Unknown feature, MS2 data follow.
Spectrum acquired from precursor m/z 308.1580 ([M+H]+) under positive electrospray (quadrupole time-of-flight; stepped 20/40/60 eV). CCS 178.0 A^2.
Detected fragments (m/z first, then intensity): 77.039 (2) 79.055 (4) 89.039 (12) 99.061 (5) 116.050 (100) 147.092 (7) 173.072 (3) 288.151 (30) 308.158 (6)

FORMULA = C16H19F2N3O
SMILES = CN(Cc1ccc(C#N)cc1)C(=O)NC1CCC(F)(F)CC1
